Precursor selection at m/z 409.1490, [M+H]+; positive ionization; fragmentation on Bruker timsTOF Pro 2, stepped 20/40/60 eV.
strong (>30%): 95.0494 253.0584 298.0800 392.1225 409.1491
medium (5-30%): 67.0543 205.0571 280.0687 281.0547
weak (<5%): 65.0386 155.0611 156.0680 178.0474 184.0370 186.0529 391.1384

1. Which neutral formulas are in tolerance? C15H29N4O3PS2 (-0.4 ppm), C19H19F3N4O3 (+2.0 ppm), C23H22FN2O2P (+3.5 ppm), C14H25F5N4S2 (-5.8 ppm), C14H26ClN6O4P (-6.0 ppm); 175 CHNOPSFCl formulas within 10 ppm
2. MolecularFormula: C19H19F3N4O3
3. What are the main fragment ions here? 392.1225 C19H17F3N3O3+; 298.0800 C13H11F3N3O2+; 281.0547 C13H8F3N2O2+; 253.0584 C12H8F3N2O+; 95.0494 C6H7O+
4. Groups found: amide; benzene ring; trifluoromethyl
5. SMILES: Cc1cc(=O)c(C(=O)NC2CCCC2C(N)=O)nn1-c1ccccc1C(F)(F)F
